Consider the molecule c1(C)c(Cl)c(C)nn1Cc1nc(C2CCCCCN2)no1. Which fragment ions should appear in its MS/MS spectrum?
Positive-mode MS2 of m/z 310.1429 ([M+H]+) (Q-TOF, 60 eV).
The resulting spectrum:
79.0539 6, 81.0576 3, 81.0690 9, 98.0965 100.
